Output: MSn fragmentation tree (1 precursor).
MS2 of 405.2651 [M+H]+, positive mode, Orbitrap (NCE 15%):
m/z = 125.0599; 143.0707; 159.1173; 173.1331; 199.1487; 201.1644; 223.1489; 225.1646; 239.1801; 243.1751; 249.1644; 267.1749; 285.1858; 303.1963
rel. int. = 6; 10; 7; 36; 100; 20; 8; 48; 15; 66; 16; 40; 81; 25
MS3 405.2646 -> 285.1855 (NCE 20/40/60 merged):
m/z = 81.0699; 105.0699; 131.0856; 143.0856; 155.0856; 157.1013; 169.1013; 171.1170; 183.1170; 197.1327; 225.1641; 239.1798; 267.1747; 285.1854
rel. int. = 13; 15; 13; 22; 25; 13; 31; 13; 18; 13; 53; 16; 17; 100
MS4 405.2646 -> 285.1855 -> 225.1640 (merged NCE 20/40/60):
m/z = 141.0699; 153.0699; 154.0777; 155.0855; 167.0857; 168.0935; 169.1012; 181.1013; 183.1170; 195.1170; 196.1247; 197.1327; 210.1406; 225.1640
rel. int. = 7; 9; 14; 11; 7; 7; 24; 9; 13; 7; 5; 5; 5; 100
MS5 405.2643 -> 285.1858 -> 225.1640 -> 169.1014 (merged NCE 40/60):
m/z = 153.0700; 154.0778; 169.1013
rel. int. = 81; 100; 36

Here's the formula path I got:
C24H37O5+ -(C5H12O3)-> C19H25O2+ -(C2H4O2)-> C17H21+ -(C4H8)-> C13H13+
{"formula": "C24H36O5", "class": "Delta valerolactones", "np_class": "Polyketides > Cyclic polyketides > Monacolins and Monacolin derivatives", "smiles": "CCC(C)C(=O)OC1CC(C)C=C2C=CC(C)C(CCC3CC(O)CC(=O)O3)C21", "name": "lovastatin", "reported_from": "Aspergillus terreus, Monascus ruber, Monascus purpureus and others"}
